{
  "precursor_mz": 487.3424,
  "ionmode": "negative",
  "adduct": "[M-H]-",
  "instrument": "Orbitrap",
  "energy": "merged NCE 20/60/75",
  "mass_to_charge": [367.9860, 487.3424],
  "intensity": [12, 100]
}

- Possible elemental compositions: C24H41FN10 (-0.6 ppm), C30H48O5 (-1.0 ppm), C25H48F4O4 (+1.6 ppm), C21H47F3N6OS (+2.6 ppm); 26 CHNOPSFCl formulas within 5 ppm
- Which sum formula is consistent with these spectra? C30H48O5
- Calculated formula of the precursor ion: C30H47O5-
